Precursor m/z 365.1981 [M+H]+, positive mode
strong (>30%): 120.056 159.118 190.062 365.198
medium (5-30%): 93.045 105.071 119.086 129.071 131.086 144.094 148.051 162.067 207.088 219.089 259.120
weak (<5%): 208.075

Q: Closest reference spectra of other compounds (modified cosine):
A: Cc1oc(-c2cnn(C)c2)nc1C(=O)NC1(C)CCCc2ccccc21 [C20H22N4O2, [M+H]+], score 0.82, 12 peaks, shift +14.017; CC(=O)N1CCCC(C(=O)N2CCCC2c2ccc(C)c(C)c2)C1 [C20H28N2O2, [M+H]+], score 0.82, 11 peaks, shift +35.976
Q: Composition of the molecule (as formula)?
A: C21H24N4O2
Q: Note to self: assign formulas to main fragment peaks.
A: 190.062 C9H8N3O2+; 159.118 C12H15+; 120.056 C6H6N3+
Q: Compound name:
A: 4-[2-(2,5-dimethylphenyl)pyrrolidine-1-carbonyl]-5-methyl-2-(1-methyl-1H-pyrazol-4-yl)-1,3-oxazole
Q: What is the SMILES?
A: Cc1ccc(C)c(C2CCCN2C(=O)c2nc(-c3cnn(C)c3)oc2C)c1
Q: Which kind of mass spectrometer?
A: Bruker timsTOF Pro 2
Q: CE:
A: stepped 20/40/60 eV
Q: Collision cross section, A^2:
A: 188.4
